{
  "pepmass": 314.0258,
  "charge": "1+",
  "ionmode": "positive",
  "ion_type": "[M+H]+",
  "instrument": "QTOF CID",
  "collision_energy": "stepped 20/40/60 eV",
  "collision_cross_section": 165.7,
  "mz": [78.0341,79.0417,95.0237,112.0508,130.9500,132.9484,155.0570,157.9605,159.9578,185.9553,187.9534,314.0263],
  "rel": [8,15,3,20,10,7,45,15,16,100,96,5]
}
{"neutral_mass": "313.0174", "formula": "C10H12BrN5O2", "rdbe": "7", "groups": "amide; aryl bromide", "smiles": "Cn1cc(Br)cc1C(=O)NCCc1n[nH]c(=O)[nH]1"}
